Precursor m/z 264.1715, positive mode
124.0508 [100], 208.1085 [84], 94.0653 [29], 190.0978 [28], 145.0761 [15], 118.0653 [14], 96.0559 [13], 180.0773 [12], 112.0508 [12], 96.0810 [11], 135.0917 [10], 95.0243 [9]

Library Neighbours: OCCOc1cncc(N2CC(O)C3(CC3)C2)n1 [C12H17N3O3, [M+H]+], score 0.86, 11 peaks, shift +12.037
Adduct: [M+H]+
Formula: C14H21N3O2
Smiles: c1(OCC(C)C)cncc(N2CC(O)C3(CC3)C2)n1
Instrument: Bruker timsTOF Pro 2
Collision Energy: 40 eV
Ccs: 169.5
